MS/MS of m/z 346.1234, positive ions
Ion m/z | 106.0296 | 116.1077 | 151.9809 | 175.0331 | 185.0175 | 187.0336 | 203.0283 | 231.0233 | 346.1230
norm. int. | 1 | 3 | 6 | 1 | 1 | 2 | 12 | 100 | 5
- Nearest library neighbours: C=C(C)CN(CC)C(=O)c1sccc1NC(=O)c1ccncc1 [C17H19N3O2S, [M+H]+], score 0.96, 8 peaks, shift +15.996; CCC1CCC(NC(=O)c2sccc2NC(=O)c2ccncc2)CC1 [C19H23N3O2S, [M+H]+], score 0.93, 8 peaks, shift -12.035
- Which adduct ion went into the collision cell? [M+H]+
- Formula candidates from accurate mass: C17H17ClFN5 (+1.4 ppm), C17H19N3O3S (+4.1 ppm), C11H20N7O2PS (+7.1 ppm); 70 CHNOPSFCl formulas within 10 ppm
- Write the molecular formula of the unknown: C17H19N3O3S
- Fragmentation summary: 231.0233 C11H7N2O2S+; 203.0283 C10H7N2OS+; 151.9809 C6H2NO2S+; 116.1077 C6H14NO+
- Best-matching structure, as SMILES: CC1CN(C(=O)c2sccc2NC(=O)c2ccncc2)CC(C)O1
- MS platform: Bruker timsTOF Pro 2
- Collision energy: stepped 20/40/60 eV
- Collision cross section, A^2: 191.0
